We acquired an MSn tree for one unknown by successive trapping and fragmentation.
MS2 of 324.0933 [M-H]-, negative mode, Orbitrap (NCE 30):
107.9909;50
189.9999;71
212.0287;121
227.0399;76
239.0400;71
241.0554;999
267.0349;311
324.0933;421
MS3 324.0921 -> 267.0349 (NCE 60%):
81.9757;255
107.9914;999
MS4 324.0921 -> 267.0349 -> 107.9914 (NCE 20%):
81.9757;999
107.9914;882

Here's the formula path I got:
C16H14N5OS- -(C3H7N)-> C13H7N4OS-
Question: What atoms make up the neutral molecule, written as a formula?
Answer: C16H15N5OS
Question: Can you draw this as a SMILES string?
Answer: O=C(CNc1nc(-c2ccccn2)nc2sccc12)NC1CC1
